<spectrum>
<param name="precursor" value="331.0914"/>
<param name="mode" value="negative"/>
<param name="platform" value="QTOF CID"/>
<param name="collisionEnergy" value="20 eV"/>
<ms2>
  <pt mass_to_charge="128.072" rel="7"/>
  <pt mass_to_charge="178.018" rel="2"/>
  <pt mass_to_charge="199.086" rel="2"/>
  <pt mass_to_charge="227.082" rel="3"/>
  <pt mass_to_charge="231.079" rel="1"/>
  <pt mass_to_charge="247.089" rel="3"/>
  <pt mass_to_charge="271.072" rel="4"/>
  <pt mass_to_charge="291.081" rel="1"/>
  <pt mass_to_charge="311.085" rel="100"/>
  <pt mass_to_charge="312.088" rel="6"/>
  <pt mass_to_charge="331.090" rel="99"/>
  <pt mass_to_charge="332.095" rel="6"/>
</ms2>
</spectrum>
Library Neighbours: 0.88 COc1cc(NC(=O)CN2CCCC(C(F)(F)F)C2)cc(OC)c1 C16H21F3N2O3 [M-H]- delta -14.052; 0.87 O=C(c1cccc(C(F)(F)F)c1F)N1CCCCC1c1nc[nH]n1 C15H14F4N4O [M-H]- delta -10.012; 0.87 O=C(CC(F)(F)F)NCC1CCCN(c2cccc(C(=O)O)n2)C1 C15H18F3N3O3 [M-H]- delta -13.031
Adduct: [M-H]-
Candidate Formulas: C14H21ClF4S (-0.6 ppm), C14H15F3N2O4 (+0.9 ppm), C11H20Cl2F2N4O (+1.4 ppm), C22H14F2O (-7.8 ppm); 80 CHNOPSFCl formulas within 10 ppm
Formula: C14H15F3N2O4
Precursor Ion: C14H14F3N2O4-
Fragments: 311.085 C14H13F2N2O4-, 271.072 C14H11N2O4-, 227.082 C13H11N2O2-, 128.072 C6H10NO2-
Smiles: O=C(O)C1CCN(C(=O)c2ncccc2OCC(F)(F)F)CC1
